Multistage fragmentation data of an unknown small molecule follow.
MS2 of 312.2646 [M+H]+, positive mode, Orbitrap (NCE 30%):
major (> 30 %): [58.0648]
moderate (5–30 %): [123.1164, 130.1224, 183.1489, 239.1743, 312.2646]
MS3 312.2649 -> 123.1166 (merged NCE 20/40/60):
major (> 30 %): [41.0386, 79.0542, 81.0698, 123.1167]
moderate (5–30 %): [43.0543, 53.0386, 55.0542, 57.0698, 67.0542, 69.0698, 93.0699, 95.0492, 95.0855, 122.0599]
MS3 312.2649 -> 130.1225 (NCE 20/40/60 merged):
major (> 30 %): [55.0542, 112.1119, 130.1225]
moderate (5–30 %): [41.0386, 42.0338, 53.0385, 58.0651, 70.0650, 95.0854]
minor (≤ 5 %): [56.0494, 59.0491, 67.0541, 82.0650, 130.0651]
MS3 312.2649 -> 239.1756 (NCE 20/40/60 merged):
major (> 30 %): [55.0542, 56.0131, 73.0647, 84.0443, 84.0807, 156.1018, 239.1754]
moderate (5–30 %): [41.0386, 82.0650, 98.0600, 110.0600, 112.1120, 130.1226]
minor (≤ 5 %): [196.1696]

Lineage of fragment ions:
C17H34N3O2+ -(C8H19N3O2)-> C9H15+
C17H34N3O2+ -(C10H18N2O)-> C7H16NO+
C17H34N3O2+ -(C4H11N)-> C13H23N2O2+
FORMULA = C17H33N3O2
SMILES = CC1CN(C(=O)NC2CC(C)(C)NC(C)(C)C2)CC(C)(C)O1
